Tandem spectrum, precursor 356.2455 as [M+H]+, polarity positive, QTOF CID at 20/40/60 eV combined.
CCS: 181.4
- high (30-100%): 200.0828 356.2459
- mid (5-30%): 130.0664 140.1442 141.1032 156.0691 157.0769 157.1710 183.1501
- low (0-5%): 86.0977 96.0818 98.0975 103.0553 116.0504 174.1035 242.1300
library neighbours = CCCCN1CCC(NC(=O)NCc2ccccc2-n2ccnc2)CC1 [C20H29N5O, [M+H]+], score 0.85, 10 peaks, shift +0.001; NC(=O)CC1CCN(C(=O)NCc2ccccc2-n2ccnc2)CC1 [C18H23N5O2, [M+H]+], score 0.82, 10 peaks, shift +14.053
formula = C20H29N5O
precursor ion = C20H30N5O+
fragments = 200.0828 C11H10N3O+; 183.1501 C10H19N2O+; 157.1710 C9H21N2+; 157.0769 C10H9N2+; 141.1032 C7H13N2O+
smiles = CC(C)N1CCCC(CNC(=O)NCc2ccccc2-n2ccnc2)C1
